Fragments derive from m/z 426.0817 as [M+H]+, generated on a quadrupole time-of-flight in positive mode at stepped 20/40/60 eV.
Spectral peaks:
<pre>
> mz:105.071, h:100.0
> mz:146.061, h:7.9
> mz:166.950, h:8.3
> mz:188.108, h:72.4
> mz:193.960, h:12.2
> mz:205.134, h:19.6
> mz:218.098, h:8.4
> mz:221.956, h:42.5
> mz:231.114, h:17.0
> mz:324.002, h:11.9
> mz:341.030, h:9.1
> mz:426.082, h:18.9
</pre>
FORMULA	C21H20BrN3O2
GROUPS	amide; lactam; benzene ring; indole; aryl bromide
SMILES	O=C(NCc1cccc(CN2CCCC2=O)c1)c1cc2cc(Br)ccc2[nH]1
NAME	5-bromo-N-({3-[(2-oxopyrrolidin-1-yl)methyl]phenyl}methyl)-1H-indole-2-carboxamide
